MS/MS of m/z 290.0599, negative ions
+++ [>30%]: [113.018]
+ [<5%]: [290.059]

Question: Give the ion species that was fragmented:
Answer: [M-H]-
Question: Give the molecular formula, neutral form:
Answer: C13H13N3O3S
Question: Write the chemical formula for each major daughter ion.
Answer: 113.018 C4H5N2S-
Question: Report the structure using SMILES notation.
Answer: Cc1cnc(NC(=O)NCc2ccc3c(c2)OCO3)s1
Question: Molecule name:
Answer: 1-[(1,3-dioxaindan-5-yl)methyl]-3-(5-methyl-1,3-thiazol-2-yl)urea
Question: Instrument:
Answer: Bruker timsTOF Pro 2
Question: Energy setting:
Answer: 20 eV
Question: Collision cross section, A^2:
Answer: 172.7
